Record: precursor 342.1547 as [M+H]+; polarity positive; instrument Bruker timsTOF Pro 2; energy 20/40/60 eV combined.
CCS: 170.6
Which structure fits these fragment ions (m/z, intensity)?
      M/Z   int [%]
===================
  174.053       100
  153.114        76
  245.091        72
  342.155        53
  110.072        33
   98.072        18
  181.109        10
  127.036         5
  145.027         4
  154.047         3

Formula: C15H18F3N5O
Smiles: Cc1nnc(CN(C)CC(=O)Nc2cccc(C(F)(F)F)c2)n1C
Name: 2-{[(4,5-dimethyl-4H-1,2,4-triazol-3-yl)methyl](methyl)amino}-N-[3-(trifluoromethyl)phenyl]acetamide
